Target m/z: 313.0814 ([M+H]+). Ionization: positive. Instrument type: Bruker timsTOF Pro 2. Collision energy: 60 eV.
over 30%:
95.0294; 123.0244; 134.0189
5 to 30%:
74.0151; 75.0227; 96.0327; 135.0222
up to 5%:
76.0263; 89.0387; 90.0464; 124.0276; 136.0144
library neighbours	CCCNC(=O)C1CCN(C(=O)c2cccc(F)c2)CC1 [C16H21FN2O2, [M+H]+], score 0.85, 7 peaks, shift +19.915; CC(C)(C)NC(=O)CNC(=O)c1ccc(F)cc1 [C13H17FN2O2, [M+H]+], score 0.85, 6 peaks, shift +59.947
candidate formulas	C9H17F4O5P (-2.7 ppm), C17H13FN2OS (+2.8 ppm), C10H17ClN2O7 (+5.4 ppm); 71 CHNOPSFCl formulas within 10 ppm
formula	C17H13FN2OS
groups	amide, benzene ring, thiazole, aryl fluoride
smiles	O=C(NCc1nc(-c2ccccc2)cs1)c1ccc(F)cc1
